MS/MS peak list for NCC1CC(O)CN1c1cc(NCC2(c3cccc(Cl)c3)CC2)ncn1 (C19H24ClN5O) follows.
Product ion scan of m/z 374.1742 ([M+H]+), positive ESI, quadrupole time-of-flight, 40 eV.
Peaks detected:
129.0706 3 C10H9+
130.0782 5 C10H10+
135.0666 2 C6H7N4+
137.0159 4 C8H6Cl+
165.0470 7 C10H10Cl+
166.0984 13
175.0986 6 C9H11N4+
193.1089 76 C9H13N4O+
205.1092 6 C10H13N4O+
206.1163 4
210.1344 2 C9H16N5O+
299.1061 5 C16H16ClN4+
329.1173 3 C17H18ClN4O+
339.1380 3 C19H20ClN4+
357.1488 100 C19H22ClN4O+
374.1754 6 C19H25ClN5O+
CCS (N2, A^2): 184.1
